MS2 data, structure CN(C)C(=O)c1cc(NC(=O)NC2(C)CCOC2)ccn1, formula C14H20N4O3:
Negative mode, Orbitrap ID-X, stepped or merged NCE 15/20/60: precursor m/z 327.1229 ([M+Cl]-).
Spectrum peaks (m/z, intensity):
Ion m/z;Abund;label
93.046;75;C5H5N2-
149.060;107;
164.083;624;C8H10N3O-
242.985;34;
291.146;1000;C14H19N4O3-
327.122;324;
